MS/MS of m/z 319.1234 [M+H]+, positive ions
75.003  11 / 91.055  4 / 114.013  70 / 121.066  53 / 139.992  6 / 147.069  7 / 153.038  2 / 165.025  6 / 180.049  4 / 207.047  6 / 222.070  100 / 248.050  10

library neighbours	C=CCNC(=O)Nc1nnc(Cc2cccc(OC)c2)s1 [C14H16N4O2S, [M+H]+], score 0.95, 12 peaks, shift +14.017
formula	C15H18N4O2S
fragments	222.070 C10H12N3OS+, 121.066 C8H9O+, 114.013 C3H4N3S+
groups	methoxy; urea; benzene ring
smiles	O(C)c1cccc(Cc2nnc(NC(=O)NCC3CC3)s2)c1
name	3-(cyclopropylmethyl)-1-{5-[(3-methoxyphenyl)methyl]-1,3,4-thiadiazol-2-yl}urea
instrument	Bruker timsTOF Pro 2
collision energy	40 eV
ccs	182.3
